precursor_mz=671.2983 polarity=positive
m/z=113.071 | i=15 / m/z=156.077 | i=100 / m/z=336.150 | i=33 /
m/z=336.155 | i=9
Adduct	[2M+H]+
Formula	C17H19F2N3O2
Fragments	156.077 C6H10N3O2+; 113.071 C5H9N2O+
Rdbe	9
Smiles	N(Cc1cc(C)on1)C(=O)NC1(c2ccc(F)cc2F)CCCC1
Instrument	Bruker timsTOF Pro 2
Collision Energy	20 eV
Ccs	236.2
